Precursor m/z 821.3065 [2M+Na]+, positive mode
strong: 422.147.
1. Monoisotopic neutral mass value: 399.1583
2. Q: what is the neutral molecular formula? C24H21N3O3
3. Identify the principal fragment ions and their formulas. 422.147 C24H21N3NaO3+
4. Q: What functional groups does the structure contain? amide, aniline nitrogen, benzene ring, morpholine
5. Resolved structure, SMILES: O=C(Nc1ccccc1N1CCOCC1)c1ccc2noc(-c3ccccc3)c2c1
6. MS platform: Bruker timsTOF Pro 2
7. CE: stepped 20/40/60 eV
8. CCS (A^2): 277.3
